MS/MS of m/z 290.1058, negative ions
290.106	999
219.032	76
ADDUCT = [M-H]-
CANDIDATE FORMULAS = C13H14FN5O2 (-0.3 ppm), C9H19F2NO7 (+0.4 ppm), C10H18ClF4N3 (+1.8 ppm), C15H18ClN3O (-2.6 ppm), C12H21NO5S (-3.3 ppm); 14 CHNOPSFCl formulas within 5 ppm
FORMULA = C13H14FN5O2
FRAGMENTS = 219.032 C9H4FN4O2-
GROUPS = amide, benzene ring, pyrrolidine, aryl fluoride
SMILES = O=C(NCC(=O)N1CCCC1)c1cc(F)cc2n[nH]nc12
INSTRUMENT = Orbitrap ID-X
COLLISION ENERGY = NCE 20
